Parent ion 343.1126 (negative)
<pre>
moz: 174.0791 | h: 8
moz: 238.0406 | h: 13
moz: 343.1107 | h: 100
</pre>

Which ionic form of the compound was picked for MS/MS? [M-H]-. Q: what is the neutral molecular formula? C18H20N2O3S. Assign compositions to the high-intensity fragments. 238.0406 C10H10N2O3S-; 174.0791 C10H10N2O-. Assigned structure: Cc1cccc(CS(=O)(=O)Nc2ccc3c(c2)CCC(=O)N3C)c1. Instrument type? Orbitrap ID-X. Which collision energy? NCE 20%.
